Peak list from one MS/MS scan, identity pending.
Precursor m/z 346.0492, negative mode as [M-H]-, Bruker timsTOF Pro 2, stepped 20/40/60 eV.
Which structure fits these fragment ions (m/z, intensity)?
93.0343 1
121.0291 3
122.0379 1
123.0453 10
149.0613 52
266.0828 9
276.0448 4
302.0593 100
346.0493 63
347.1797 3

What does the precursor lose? CO2 (carbon dioxide) to 302.0593
Assigned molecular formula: C17H14ClNO5
Please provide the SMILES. O=C(Cc1ccc2c(c1)OCCO2)Nc1cc(Cl)cc(C(=O)O)c1
